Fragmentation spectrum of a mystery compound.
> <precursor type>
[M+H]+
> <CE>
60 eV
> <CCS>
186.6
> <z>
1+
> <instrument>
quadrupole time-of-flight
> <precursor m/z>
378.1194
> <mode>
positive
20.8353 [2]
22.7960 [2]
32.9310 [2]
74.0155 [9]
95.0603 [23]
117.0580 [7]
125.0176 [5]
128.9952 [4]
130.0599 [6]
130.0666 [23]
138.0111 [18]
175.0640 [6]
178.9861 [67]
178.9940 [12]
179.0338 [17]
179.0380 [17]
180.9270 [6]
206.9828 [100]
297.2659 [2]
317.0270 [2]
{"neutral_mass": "377.1118", "precursor_ion": "C16H20ClF3N3O2+", "fragments": "206.9828 C8H3ClF3O+, 178.9861 C7H3ClF3+, 95.0603 C5H7N2+", "formula": "C16H19ClF3N3O2", "rdbe": "7", "groups": "amide, tertiary amine, benzene ring, piperazine, trifluoromethyl, aryl chloride", "smiles": "CN(C)CC(=O)N1CCN(C(=O)c2ccc(C(F)(F)F)cc2Cl)CC1"}
